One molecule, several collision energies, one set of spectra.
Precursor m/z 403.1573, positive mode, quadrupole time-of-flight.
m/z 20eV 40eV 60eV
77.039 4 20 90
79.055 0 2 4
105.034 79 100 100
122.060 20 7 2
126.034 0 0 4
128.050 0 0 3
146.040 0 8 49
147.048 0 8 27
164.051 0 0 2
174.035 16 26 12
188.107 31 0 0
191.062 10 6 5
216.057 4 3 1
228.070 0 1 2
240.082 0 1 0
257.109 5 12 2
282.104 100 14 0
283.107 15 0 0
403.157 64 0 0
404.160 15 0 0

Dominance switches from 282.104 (C16H13FN3O+) to 105.034 (C7H5O+) across the collision energy range.
ADDUCT: [M+H]+
FORMULA: C23H19FN4O2
SMILES: C1(NC(=O)c2ccccc2)(c2noc(-c3cnc4c(F)cccc4c3)n2)CCCC1
NAME: N-{1-[5-(8-fluoroquinolin-3-yl)-1,2,4-oxadiazol-3-yl]cyclopentyl}benzamide
